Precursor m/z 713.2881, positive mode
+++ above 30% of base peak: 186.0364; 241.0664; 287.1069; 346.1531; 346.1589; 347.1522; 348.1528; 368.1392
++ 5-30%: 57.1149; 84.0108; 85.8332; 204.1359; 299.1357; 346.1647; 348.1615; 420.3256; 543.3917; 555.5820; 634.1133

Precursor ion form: [2M+Na]+. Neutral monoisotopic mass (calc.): 345.1511. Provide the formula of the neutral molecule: C18H23N3O2S. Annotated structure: CN(Cc1cnccn1)S(=O)(=O)c1ccc(C2CCCCC2)cc1. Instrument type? Bruker timsTOF Pro 2. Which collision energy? 40 eV. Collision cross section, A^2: 273.7.
